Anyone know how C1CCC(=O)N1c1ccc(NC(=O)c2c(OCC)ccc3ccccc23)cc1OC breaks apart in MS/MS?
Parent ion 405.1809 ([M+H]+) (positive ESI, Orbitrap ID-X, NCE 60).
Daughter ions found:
171.0440 100 C11H7O2+
181.0647 11 C13H9O+
199.0754 9 C13H11O2+
143.0489 8 C10H7O+
115.0540 6 C9H7+
171.0798 3 C12H11O+
